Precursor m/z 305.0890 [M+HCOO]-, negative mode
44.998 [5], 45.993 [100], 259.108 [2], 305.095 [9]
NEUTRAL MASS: 260.0909
FORMULA: C12H12N4O3
RDBE: 9
CLASS: Organic nitro compounds
SMILES: O=C(Cn1ccnc1[N+](=O)[O-])NCc1ccccc1
NAME: Benznidazole
INSTRUMENT: Orbitrap ID-X
COLLISION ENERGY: NCE 15%
